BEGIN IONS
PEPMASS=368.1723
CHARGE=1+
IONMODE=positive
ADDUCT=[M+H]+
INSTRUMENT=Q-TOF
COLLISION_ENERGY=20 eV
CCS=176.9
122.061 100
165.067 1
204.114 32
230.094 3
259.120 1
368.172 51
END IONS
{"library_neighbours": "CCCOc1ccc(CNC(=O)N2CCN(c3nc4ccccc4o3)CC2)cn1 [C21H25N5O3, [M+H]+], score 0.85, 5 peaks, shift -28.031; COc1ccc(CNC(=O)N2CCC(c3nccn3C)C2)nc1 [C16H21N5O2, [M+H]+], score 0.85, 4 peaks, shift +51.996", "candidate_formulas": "C19H21N5O3 (+1.6 ppm), C16H27F2NO4S (+5.8 ppm), C16H22F5N3O (-8.9 ppm); 56 CHNOPSFCl formulas within 10 ppm", "formula": "C19H21N5O3", "precursor_ion": "C19H22N5O3+", "rdbe": "12", "smiles": "COc1ccc(CNC(=O)N2CCN(c3nc4ccccc4o3)CC2)cn1"}
